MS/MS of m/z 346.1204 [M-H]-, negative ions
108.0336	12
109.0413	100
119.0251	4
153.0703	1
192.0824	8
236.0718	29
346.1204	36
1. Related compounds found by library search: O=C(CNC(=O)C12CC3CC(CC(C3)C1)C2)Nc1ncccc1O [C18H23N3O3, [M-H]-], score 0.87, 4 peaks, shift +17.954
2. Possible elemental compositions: C20H17N3O3 (+2.0 ppm), C15H23F2N3S2 (-7.1 ppm), C15H15F2N7O (-8.5 ppm), C25H17NO (-9.6 ppm); 75 CHNOPSFCl formulas within 10 ppm
3. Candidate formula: C20H17N3O3
4. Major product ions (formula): 236.0718 C15H10NO2-, 109.0413 C5H5N2O-, 108.0336 C5H4N2O-
5. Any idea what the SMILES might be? c1cc(-c2ccccc2)ccc1C(=O)NCC(=O)Nc1cnccc1O
6. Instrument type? Bruker timsTOF Pro 2
7. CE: stepped 20/40/60 eV
8. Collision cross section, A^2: 191.5
